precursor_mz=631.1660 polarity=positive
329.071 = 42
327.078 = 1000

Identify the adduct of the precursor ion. [2M+Na]+. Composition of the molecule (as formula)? C15H16N2O3S. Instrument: Bruker timsTOF Pro 2. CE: 20 eV. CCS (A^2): 248.5.
